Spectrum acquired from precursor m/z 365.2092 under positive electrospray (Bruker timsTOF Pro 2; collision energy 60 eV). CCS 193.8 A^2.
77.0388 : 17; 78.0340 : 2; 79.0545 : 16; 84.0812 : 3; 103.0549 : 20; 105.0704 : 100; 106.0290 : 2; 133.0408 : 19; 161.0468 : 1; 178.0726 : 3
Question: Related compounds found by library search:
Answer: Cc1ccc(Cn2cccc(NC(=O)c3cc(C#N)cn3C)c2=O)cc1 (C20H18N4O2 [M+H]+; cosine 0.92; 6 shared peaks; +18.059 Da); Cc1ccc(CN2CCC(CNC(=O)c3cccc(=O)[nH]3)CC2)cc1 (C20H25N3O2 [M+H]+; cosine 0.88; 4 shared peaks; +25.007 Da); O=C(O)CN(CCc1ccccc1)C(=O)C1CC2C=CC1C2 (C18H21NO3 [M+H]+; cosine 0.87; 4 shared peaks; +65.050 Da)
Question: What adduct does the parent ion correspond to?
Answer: [M+H]+
Question: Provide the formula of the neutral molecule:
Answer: C20H24N6O
Question: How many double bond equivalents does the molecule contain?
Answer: 12
Question: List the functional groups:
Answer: amide, tertiary amine, benzene ring, pyridine, piperidine
Question: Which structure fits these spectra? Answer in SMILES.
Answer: CC(c1ccccc1)N1CCC(NC(=O)c2cnc3c(c2)nnn3C)CC1
